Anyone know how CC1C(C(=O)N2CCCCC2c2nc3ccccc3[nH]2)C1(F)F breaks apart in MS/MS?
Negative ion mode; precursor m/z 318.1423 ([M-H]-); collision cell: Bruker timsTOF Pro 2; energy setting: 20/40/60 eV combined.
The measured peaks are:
strong (>30%): 278.130 [C17H16N3O-] 198.103 [C12H12N3-] 117.046 [C7H5N2-]
medium (5-30%): 200.120 [C12H14N3-] 318.142 [C17H18F2N3O-] 143.062 [C9H7N2-] 170.073 [C10H8N3-] 238.099 [C14H12N3O-] 207.093 167.061 [C11H7N2-] 195.092
weak (<5%): 263.108 [C16H13N3O-] 298.136 [C17H17FN3O-] 262.099 [C16H12N3O-] 226.098 [C13H12N3O-] 144.056 [C8H6N3-]
CCS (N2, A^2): 175.6
